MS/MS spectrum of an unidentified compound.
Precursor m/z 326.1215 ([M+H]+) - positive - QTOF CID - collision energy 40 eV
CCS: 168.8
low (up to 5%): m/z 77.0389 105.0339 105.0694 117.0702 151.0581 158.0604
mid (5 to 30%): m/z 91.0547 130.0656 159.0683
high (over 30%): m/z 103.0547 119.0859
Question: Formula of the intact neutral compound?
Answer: C19H19NO2S
Question: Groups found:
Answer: benzene ring
Question: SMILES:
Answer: Cc1cc(C)cc(CS(=O)Cc2coc(-c3ccccc3)n2)c1
Question: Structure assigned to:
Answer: 4-{[(3,5-dimethylphenyl)methanesulfinyl]methyl}-2-phenyl-1,3-oxazole
